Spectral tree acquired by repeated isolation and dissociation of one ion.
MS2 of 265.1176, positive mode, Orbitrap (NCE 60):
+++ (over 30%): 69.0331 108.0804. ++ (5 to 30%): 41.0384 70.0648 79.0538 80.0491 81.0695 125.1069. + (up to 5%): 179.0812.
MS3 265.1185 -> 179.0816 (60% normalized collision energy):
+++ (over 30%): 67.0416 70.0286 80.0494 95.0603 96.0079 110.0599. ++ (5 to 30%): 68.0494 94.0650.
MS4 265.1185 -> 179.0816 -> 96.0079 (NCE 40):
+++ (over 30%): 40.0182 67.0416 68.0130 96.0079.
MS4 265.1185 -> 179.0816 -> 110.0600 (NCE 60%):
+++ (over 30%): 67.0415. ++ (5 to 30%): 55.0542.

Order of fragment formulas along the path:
C13H17N2O4+ -(C4H6O2)-> C9H11N2O2+ -(C5H9N)-> C4H2NO2+
C13H17N2O4+ -(C4H6O2)-> C9H11N2O2+ -(C3H3NO)-> C6H8NO+
adduct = [M+H]+
formula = C13H16N2O4
smiles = O=C(O)c1ncoc1C1CCCN(C(=O)C2CC2)C1
